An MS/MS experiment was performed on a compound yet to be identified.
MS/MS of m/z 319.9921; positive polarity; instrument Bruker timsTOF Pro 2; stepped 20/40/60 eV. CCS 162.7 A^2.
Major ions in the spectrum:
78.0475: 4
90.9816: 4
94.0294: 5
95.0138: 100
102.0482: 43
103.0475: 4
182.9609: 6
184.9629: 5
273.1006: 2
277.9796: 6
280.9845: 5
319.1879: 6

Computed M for [M+H-H2O]+: 319.9921 + 17.0033 = 336.9954
Elemental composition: C14H12BrNO4, +1.2 ppm, RDBE 9.
Here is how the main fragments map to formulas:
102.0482 C8H6+, loss of C6H5BrNO3
95.0138 C5H3O2+, loss of C9H8BrNO
94.0294 C5H4NO+, loss of C9H7BrO2
78.0475 C6H6+, loss of C8H5BrNO3
Assign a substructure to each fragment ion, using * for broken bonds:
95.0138 *C(=O)c1ccco1
78.0475 *c1ccc(*)cc1
The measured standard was 3-(4-bromophenyl)-3-[(furan-2-yl)formamido]propanoic acid (C14H12BrNO4), SMILES O=C(O)CC(NC(=O)c1ccco1)c1ccc(Br)cc1.
